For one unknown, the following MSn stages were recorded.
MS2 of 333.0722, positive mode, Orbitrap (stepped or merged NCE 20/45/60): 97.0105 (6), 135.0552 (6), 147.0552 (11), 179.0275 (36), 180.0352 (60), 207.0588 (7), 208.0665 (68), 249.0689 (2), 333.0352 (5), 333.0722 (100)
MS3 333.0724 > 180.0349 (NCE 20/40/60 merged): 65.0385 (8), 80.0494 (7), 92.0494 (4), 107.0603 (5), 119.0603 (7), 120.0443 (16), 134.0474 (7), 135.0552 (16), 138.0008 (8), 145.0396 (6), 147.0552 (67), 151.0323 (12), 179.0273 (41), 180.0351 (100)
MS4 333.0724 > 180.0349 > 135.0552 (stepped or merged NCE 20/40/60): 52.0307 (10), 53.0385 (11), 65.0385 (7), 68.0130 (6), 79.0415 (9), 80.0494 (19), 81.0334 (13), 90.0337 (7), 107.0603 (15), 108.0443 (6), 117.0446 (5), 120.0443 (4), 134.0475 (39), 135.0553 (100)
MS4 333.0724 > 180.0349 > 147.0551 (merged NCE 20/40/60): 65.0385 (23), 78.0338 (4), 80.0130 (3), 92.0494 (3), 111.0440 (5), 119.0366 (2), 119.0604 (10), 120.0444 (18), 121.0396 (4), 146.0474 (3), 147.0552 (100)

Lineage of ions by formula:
C16H17N2O2S2+ -(C8H9OS)-> C8H8N2OS+ -(CHS)-> C7H7N2O+
C16H17N2O2S2+ -(C8H9OS)-> C8H8N2OS+ -(HS)-> C8H7N2O+
{"adduct": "[M+H]+", "formula": "C16H16N2O2S2", "smiles": "CCOc1ccc2c(c1)nc(SCC(=O)c1cccs1)n2C"}
